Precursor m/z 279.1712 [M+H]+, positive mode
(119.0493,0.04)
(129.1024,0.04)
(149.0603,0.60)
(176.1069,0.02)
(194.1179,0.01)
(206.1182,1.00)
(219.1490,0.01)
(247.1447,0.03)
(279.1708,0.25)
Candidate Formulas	C13H27O4P (-2.8 ppm), C15H22N2O3 (+3.2 ppm), C14H27ClO3 (-3.4 ppm); 14 CHNOPSFCl formulas within 10 ppm
Formula	C15H22N2O3
Smiles	CCNC(=O)CN(CC)Cc1cccc(C(=O)OC)c1
Instrument	Bruker timsTOF Pro 2
Collision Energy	20 eV
Ccs	168.0
